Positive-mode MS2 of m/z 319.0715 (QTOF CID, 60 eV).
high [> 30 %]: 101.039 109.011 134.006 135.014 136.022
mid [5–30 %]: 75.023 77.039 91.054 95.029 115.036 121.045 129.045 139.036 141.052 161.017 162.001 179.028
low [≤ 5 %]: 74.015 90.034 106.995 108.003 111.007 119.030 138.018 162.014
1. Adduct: [M+H]+
2. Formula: C16H12F2N2OS
3. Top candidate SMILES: c1cc(C(=O)NC(C)c2cccc(F)c2F)cc2scnc12
